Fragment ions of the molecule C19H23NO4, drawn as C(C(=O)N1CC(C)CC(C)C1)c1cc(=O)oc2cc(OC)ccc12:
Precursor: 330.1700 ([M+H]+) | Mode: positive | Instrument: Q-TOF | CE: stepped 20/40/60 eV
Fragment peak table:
Medium at m/z 97.1018 [C7H13+]	98.0980 [C6H12N+]	112.1128 [C7H14N+]	114.1285 [C7H16N+]	161.0602 [C10H9O2+]	217.0499 [C12H9O4+].
Large at m/z 140.1078 [C8H14NO+]	330.1702 [C19H24NO4+].
CCS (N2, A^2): 183.2
